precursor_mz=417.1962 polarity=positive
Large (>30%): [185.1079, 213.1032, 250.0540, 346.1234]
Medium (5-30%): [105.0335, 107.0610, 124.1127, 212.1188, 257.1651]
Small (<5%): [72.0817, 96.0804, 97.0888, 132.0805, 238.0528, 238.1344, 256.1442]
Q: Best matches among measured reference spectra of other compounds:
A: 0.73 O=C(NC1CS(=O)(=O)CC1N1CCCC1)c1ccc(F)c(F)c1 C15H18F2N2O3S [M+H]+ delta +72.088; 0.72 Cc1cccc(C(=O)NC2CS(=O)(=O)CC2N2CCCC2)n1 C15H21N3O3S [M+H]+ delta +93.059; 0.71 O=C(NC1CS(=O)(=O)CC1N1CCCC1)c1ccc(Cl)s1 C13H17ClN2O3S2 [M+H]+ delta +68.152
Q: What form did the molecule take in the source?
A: [M+H]+
Q: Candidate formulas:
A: C21H28N4O3S (+1.7 ppm), C15H28ClF3N6O2 (-6.0 ppm), C18H38ClO4PS (-6.7 ppm), C11H23F3N10O4 (+8.0 ppm); 126 CHNOPSFCl formulas within 10 ppm
Q: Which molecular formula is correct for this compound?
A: C21H28N4O3S
Q: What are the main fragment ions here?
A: 250.0540 C12H12NO3S+, 213.1032 C13H13N2O+, 185.1079 C12H13N2+
Q: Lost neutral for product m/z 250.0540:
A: C9H17N3
Q: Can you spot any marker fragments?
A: 105.0335 = benzoyl
Q: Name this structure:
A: 4-[(3,5-dimethyl-1H-pyrazol-1-yl)methyl]-N-[1,1-dioxo-4-(pyrrolidin-1-yl)-1lambda6-thiolan-3-yl]benzamide
Q: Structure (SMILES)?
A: Cc1cc(C)n(Cc2ccc(C(=O)NC3CS(=O)(=O)CC3N3CCCC3)cc2)n1
Q: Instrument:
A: Bruker timsTOF Pro 2
Q: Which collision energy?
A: 40 eV
Q: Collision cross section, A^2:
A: 210.8
